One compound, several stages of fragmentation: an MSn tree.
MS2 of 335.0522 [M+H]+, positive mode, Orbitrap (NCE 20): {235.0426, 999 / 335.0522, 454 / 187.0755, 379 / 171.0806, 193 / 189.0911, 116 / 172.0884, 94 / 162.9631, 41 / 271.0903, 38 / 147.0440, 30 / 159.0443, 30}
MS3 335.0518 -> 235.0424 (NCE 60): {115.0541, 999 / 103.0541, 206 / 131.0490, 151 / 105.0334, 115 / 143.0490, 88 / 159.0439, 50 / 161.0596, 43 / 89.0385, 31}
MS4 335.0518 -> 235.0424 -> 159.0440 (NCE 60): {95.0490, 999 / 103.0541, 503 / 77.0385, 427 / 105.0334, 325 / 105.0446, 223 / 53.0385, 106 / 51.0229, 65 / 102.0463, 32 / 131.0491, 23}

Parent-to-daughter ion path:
C15H15N2O3S2+ -(C3H4N2S)-> C12H11O3S+
formula: C15H14N2O3S2
smiles: CCOc1ccc(S(=O)(=O)Nc2nccs2)c2ccccc12
